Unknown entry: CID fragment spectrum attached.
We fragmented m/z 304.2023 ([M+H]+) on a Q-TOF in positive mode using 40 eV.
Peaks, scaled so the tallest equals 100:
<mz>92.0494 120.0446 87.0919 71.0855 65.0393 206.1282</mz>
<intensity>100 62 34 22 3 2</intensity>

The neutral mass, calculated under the [M+H]+ assumption, is 304.2023 - 1.0073 = 303.1950 Da.
Mass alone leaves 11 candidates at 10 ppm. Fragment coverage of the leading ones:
C17H25N3O2 +1.1 ppm, 100%
C10H22FN9O +6.2 ppm, 72%
C15H24F3N3 +9.2 ppm, 72%
C13H21N9 +10.0 ppm, 100%
Both C17H25N3O2 and C13H21N9 annotate the same product ions, yet the formula is C17H25N3O2 (+1.1 ppm, RDBE 7).
Interpreting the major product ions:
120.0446 C7H6NO+, loss of C10H20N2O
92.0494 C6H6N+, loss of C11H20N2O2
87.0919 C4H11N2+, loss of C13H15NO2
71.0855 C5H11+, loss of C12H15N3O2
Bond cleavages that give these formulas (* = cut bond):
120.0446 *C(=O)Cc1ccccn1
92.0494 *Cc1ccccn1
87.0919 *N1CCN(*)CC1
71.0855 *C(C)(C)CC
Thus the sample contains 2,2-dimethyl-1-{4-[2-(pyridin-2-yl)acetyl]piperazin-1-yl}butan-1-one (C17H25N3O2), drawn as CCC(C)(C)C(=O)N1CCN(C(=O)Cc2ccccn2)CC1.
